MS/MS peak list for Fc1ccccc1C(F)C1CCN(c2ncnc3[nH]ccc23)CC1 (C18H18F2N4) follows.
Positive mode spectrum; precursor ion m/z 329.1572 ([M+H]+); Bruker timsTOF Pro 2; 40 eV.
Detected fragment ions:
109.045:8[C7H6F+] 133.064:6 147.067:67[C7H7N4+] 160.075:13[C8H8N4+] 161.082:9[C8H9N4+] 173.085:10[C9H9N4+] 201.114:8[C11H13N4+] 309.152:44[C18H18FN4+] 329.158:100[C18H19F2N4+]
